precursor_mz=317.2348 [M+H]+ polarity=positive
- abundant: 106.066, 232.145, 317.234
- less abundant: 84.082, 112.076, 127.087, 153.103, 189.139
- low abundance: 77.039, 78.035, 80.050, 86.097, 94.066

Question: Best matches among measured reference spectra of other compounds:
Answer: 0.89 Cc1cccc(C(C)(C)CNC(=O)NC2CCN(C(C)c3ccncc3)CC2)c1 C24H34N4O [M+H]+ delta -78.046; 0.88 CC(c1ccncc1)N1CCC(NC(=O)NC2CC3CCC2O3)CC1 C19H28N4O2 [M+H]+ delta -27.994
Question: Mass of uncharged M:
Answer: 316.2263
Question: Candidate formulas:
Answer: C15H29FN4O2 (+0.2 ppm), C18H28N4O (+3.8 ppm), C8H26F2N10O (+5.1 ppm); 10 CHNOPSFCl formulas within 10 ppm
Question: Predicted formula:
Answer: C18H28N4O
Question: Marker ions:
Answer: 84.082 = tetrahydropyridinium (piperidine type)
Question: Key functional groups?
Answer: tertiary amine, urea, pyridine, piperidine
Question: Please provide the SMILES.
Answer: n1ccc(C(C)N2CCC(NC(=O)N(C)CC(=C)C)CC2)cc1
Question: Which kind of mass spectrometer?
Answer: Bruker timsTOF Pro 2
Question: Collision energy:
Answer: 20/40/60 eV combined
Question: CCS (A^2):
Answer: 177.7
